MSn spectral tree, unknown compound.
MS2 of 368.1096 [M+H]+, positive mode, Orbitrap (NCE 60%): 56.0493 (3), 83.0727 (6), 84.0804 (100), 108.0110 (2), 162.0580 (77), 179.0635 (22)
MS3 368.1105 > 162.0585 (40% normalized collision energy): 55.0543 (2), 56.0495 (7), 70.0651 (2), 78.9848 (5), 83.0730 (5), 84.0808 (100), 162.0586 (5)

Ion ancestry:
C16H22N3O3S2+ -(C10H10N2OS)-> C6H12NO2S+
What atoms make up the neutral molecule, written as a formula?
C16H21N3O3S2
What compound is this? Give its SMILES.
C1CCCN(S(C)(=O)=O)C1C(=O)Nc1nc2cc(C)cc(C)c2s1
